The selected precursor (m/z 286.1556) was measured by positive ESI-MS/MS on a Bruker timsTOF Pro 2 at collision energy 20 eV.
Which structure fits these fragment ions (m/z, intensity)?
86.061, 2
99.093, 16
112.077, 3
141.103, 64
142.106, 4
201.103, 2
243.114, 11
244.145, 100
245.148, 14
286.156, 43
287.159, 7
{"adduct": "[M+H]+", "formula": "C16H19N3O2", "smiles": "CC(=O)N1CCN(Cc2cc(-c3ccccc3)on2)CC1"}
